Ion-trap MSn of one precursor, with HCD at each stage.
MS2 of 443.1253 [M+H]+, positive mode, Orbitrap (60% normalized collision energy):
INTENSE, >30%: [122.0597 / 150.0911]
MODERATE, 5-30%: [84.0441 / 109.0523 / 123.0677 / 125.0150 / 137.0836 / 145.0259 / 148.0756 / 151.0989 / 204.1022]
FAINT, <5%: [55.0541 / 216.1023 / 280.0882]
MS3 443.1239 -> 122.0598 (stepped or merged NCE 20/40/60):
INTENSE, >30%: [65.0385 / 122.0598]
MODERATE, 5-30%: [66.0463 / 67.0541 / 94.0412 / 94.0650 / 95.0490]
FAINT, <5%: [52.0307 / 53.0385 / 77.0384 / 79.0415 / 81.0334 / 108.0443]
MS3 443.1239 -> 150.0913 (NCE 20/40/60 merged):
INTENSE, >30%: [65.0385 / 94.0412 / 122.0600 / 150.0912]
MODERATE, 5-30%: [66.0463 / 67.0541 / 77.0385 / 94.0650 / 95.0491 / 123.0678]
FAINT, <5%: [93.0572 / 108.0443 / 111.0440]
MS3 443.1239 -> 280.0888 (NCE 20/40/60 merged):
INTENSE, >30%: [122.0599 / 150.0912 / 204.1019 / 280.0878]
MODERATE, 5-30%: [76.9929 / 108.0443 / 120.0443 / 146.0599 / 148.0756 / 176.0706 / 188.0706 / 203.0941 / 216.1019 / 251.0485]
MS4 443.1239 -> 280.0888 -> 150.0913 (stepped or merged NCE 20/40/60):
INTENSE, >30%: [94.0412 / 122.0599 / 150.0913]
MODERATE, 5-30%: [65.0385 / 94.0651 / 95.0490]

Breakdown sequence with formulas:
C20H22F3N2O4S+ -(C13H14F3NO3S)-> C7H8NO+
C20H22F3N2O4S+ -(C11H10F3NO3S)-> C9H12NO+
Formula	C20H21F3N2O4S
Smiles	N(CC1CC(=O)N(c2ccc(OCC)cc2)C1)S(=O)(=O)c1ccccc1C(F)(F)F
